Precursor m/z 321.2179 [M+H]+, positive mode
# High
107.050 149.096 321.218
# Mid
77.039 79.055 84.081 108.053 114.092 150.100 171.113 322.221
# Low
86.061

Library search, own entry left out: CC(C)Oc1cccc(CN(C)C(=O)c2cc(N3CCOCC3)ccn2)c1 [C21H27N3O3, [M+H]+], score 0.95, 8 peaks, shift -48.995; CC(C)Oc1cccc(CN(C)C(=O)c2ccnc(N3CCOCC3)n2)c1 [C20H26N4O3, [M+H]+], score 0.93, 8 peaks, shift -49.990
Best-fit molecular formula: C18H28N2O3
Label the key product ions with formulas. 149.096 C10H13O+, 107.050 C7H7O+, 77.039 C6H5+
Can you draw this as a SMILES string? CCN1CCOC(C(=O)N(C)Cc2cccc(OC(C)C)c2)C1
MS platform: Bruker timsTOF Pro 2
Energy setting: 20/40/60 eV combined
Collision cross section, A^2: 183.3
